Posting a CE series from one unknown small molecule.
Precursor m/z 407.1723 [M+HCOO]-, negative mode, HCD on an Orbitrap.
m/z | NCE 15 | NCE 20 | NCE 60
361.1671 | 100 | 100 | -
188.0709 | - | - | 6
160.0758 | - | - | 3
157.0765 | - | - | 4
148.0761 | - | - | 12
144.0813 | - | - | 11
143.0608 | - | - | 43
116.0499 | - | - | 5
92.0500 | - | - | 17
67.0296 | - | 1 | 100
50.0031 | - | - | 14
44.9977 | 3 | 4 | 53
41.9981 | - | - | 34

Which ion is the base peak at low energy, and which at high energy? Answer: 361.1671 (C21H21N4O2-) and 67.0296 (C3H3N2-), respectively.
Propose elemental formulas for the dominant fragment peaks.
361.1671 C21H21N4O2-; 148.0761 C9H10NO-; 144.0813 C10H10N-; 143.0608 C9H7N2-; 67.0296 C3H3N2-; 50.0031 C3N-; 41.9981 CNO-
Elemental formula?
C21H22N4O2
Q: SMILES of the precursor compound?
Cc1cc(C)cc(C(=O)NCC(=O)NCc2ccccc2-n2ccnc2)c1
